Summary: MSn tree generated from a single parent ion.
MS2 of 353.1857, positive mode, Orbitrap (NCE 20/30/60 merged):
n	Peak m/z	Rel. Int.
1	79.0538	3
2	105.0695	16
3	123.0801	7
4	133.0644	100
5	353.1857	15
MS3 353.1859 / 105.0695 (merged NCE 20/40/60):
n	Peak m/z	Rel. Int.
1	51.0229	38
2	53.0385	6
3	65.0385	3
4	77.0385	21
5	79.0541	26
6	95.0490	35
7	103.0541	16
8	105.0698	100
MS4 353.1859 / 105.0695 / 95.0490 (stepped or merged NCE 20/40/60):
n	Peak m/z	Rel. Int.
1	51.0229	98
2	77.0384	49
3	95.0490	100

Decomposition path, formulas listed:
C21H25N2O3+, minus C13H16N2O3 gives C8H9+
Question: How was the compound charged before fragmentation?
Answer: [M+H]+
Question: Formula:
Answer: C21H24N2O3
Question: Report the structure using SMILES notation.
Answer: COc1ccc(N2CC(CNC(=O)c3ccc(C)c(C)c3)CC2=O)cc1
